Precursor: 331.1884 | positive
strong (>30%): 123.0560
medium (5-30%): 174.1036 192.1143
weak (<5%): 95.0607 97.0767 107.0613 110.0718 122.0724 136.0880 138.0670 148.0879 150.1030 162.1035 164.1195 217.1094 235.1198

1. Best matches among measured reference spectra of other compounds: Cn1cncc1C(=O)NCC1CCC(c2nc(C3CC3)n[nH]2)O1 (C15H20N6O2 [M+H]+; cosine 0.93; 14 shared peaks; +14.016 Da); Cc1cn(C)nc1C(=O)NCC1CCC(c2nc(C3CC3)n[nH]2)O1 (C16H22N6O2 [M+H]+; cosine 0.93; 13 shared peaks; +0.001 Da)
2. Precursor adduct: [M+H]+
3. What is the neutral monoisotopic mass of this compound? 330.1804
4. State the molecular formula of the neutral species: C16H22N6O2
5. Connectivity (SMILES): Cc1cnn(C)c1C(=O)NCC1CCC(c2nc(C3CC3)n[nH]2)O1
6. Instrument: Bruker timsTOF Pro 2
7. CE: 40 eV
8. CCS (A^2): 178.7
